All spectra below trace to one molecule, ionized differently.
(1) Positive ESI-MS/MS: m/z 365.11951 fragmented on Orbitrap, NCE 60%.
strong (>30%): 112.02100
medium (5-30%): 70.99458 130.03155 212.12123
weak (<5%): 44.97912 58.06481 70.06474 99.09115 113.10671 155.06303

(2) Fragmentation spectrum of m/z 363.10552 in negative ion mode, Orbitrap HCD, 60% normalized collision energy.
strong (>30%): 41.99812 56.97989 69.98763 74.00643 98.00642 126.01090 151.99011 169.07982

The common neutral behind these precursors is 364.1122 from 365.11951 as [M+H]+; 364.1128 from 363.10552 as [M-H]-.
1. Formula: C17H21ClN4OS
2. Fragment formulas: from the [M-H]- precursor, 169.07982 C8H13N2S-, 151.99011 C7H3ClNO-, 98.00642 C4H4NS-, 41.99812 CNO-
3. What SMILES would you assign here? Cc1nc(CN2CCCN(C(=O)Nc3cccc(Cl)c3)CC2)cs1
